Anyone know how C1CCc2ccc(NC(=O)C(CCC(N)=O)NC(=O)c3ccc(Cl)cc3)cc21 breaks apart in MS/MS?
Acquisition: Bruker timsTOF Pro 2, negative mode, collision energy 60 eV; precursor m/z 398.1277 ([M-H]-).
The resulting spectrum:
strong (>30%): 132.082 [C9H10N-] 130.066 [C9H8N-]
medium (5-30%): 194.001 [C9H5ClNO2-] 154.007 [C7H5ClNO-] 150.011 [C8H5ClN-] 111.001 [C6H4Cl-]
weak (<5%): 132.045 [C8H6NO-] 129.058 128.034 82.031 [C4H4NO-]
